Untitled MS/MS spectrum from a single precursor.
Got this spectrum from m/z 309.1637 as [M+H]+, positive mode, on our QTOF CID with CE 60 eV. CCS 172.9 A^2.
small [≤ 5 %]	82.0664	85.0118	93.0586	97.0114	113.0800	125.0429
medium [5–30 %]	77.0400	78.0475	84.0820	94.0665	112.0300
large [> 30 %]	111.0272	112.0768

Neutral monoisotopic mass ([M+H]+): 309.1637 - 1.0073 = 308.1564 Da
Even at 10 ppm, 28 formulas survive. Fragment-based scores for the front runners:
C13H25FN2O3S -1.8 ppm, 99%
C16H24N2O2S +1.9 ppm, 99%
C11H19F3N6O -2.7 ppm, 99%
C9H21FN8OS +6.9 ppm, 99%
C11H22F2N6S -9.9 ppm, 84%
Tied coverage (C16H24N2O2S / C11H19F3N6O). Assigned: C16H24N2O2S | +1.9 ppm | RDBE 6
With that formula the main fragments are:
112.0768 C6H10NO+, loss of C10H15NOS
111.0272 C6H7S+, loss of C10H18N2O2
94.0665 C6H8N+, loss of C10H17NO2S
84.0820 C5H10N+, loss of C11H15NO2S; tetrahydropyridinium (piperidine type)
78.0475 C6H6+, loss of C10H19N2O2S
77.0400 C6H5+, loss of C10H20N2O2S
Likely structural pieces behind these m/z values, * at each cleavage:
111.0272 *Cc1ccc(C)s1
84.0820 *C1CCN(*)CC1
Final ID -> Cc1ccc(CCC(=O)N2CCC(C(=O)N(C)C)CC2)s1 | C16H24N2O2S
